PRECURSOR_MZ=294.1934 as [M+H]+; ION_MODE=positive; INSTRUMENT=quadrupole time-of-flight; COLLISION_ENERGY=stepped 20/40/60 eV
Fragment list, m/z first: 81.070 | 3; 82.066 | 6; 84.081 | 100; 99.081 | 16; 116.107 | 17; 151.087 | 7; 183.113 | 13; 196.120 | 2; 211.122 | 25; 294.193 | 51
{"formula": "C14H23N5O2", "smiles": "CC(NC(=O)c1cn(C2CCNCC2)nn1)C1CCCO1"}
